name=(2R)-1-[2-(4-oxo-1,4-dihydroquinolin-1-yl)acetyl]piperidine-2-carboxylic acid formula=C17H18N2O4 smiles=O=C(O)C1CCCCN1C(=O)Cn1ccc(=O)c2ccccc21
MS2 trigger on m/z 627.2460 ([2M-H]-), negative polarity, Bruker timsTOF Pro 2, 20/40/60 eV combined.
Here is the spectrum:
Tall (>30%): 184.0397,313.1201
Medium (5-30%): 128.0727,144.0456,269.1294
Short (<5%): 295.1096
CCS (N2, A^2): 247.8
